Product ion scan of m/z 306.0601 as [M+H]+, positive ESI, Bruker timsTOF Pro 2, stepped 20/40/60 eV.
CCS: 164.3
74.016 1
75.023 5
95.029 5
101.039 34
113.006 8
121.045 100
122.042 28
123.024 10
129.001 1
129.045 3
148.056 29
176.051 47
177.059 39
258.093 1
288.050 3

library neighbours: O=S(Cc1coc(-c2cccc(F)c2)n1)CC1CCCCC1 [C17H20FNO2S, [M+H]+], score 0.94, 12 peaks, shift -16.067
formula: C15H12FNO3S
rdbe: 10
groups: benzene ring, furan, aryl fluoride
smiles: Cc1occc1S(=O)Cc1coc(-c2ccc(F)cc2)n1
